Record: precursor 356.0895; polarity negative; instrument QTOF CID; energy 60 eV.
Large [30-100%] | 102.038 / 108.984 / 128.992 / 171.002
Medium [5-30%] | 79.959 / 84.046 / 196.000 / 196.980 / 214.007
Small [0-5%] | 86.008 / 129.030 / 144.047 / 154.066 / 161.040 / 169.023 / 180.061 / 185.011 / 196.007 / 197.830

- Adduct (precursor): [M-H]-
- MolecularFormula: C17H21ClFNO2S
- What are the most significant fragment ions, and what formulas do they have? 171.002 C8H5ClFO-, 128.992 C6H3ClF-, 108.984 C6H2Cl-, 102.038 C4H8NS-, 84.046 C4H6NO-
- What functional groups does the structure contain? amide, thioether, benzene ring, aryl fluoride, aryl chloride
- What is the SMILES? CCSC1(CNC(=O)C2CCOC2c2ccc(Cl)c(F)c2)CC1
